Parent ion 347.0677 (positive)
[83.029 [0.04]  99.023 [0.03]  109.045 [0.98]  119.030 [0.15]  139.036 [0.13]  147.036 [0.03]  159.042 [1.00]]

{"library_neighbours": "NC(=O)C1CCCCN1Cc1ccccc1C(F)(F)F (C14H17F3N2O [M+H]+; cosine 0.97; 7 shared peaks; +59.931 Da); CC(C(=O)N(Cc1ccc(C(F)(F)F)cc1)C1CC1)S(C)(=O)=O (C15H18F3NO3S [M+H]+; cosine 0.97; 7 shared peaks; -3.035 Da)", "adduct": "[M+H]+", "formula": "C14H13F3N2O3S", "fragments": "159.042 C8H6F3+; 139.036 C8H5F2+; 119.030 C8H4F+; 109.045 C7H6F+", "rdbe": "8", "smiles": "O=S(=O)(Cc1ccc(C(F)(F)F)cc1)Cc1noc(C2CC2)n1", "instrument": "Bruker timsTOF Pro 2", "collision_energy": "60 eV", "ccs": "166.3"}
